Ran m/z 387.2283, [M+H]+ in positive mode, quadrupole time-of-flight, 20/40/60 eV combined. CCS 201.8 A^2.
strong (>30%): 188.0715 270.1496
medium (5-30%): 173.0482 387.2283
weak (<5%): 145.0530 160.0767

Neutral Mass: 386.2206
Formula: C22H30N2O4
Smiles: COc1ccc2c(c1)c(C(=O)NCC1(O)CCOC1)c(C)n2C1CCCCC1
Name: 1-cyclohexyl-N-[(3-hydroxyoxolan-3-yl)methyl]-5-methoxy-2-methyl-1H-indole-3-carboxamide
